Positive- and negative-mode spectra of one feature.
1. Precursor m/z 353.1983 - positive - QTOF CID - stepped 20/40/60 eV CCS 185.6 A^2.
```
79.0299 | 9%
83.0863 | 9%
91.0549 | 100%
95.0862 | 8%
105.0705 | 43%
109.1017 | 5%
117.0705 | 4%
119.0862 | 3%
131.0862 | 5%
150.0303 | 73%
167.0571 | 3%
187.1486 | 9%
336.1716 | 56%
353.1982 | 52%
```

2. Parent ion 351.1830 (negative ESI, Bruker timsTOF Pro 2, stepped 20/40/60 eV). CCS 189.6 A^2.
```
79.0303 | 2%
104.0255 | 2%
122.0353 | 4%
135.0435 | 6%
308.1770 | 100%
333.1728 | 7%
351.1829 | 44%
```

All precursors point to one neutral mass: 352.1910 from 353.1983 as [M+H]+, 352.1903 from 351.1830 as [M-H]-.
formula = C20H24N4O2
fragments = from the [M-H]- precursor, 333.1728 C20H21N4O-; 308.1770 C19H22N3O-; 122.0353 C5H4N3O-
smiles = NC(=O)c1nccnc1C(=O)NCC1(c2ccccc2)CCCCCC1
